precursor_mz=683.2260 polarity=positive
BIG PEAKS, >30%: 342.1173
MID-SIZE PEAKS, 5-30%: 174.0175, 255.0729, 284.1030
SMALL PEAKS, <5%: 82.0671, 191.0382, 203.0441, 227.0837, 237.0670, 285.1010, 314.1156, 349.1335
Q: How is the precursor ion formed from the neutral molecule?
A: [2M+H]+
Q: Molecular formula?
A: C14H14F3N5O2
Q: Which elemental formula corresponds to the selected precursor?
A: C28H29F6N10O4+
Q: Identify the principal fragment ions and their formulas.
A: 342.1173 C14H15F3N5O2+
Q: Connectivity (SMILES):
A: FC(F)(F)c1ccc(C(=O)N2CCC(O)(Cn3ccnn3)C2)nc1
Q: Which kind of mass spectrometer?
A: Bruker timsTOF Pro 2
Q: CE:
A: 40 eV
Q: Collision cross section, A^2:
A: 249.0
